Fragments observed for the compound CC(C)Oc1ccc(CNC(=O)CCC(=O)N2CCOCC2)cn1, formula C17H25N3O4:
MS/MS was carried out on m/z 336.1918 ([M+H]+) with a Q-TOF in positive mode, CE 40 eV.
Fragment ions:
strong (>30%): 108.045 170.082
medium (5-30%): 88.076 100.040 114.055 142.087 162.104
weak (<5%): 80.050
Collision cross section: 182.9
